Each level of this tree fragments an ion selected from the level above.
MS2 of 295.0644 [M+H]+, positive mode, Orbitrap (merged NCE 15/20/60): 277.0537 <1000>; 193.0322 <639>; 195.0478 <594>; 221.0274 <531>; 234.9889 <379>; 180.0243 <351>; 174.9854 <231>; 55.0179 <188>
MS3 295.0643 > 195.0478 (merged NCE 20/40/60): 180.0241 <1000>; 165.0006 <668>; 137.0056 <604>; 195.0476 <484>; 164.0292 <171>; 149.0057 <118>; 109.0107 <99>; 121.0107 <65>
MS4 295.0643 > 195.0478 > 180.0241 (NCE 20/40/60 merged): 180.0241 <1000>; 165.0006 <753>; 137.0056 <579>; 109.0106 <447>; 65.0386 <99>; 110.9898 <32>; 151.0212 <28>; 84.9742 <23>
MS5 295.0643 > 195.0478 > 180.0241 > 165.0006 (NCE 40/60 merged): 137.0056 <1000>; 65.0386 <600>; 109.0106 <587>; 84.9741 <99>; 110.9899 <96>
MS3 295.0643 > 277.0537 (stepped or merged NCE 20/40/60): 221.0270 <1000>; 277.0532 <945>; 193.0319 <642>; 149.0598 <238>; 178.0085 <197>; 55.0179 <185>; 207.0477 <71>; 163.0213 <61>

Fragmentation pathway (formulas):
C14H15O5S+ -(C4H4O3)-> C10H11O2S+ -(CH3)-> C9H8O2S+ -(CH3)-> C8H5O2S+
C14H15O5S+ -(H2O)-> C14H13O4S+
formula: C14H14O5S
smiles: COc1cc2cc(C(=O)CCC(=O)O)sc2cc1OC
name: MSA-2
